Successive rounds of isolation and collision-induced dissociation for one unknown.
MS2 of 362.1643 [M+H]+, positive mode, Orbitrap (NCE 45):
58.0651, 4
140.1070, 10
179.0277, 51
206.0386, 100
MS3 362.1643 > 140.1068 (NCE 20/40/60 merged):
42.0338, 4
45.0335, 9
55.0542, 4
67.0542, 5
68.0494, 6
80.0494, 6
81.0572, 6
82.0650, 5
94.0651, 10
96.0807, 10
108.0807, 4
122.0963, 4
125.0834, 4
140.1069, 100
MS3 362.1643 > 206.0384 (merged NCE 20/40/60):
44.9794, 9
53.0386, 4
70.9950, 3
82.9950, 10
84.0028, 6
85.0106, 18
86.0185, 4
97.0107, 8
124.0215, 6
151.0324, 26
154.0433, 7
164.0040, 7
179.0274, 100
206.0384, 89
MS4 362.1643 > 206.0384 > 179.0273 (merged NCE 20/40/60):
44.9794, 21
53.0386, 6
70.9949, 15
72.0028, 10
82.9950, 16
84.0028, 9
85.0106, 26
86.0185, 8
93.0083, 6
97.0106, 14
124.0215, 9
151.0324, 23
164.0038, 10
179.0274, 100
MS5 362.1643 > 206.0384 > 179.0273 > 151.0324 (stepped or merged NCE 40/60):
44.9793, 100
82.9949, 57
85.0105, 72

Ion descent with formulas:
C17H24N5O2S+ -(C9H10N4OS)-> C8H14NO+
C17H24N5O2S+ -(C8H16N2O)-> C9H8N3OS+ -(CHN)-> C8H7N2OS+ -(CO)-> C7H7N2S+
Question: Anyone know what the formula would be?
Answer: C17H23N5O2S
Question: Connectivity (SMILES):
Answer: c1sc(-n2cc(C(=O)N3CCC4OCCN(C)C4C3)cn2)nc1CC
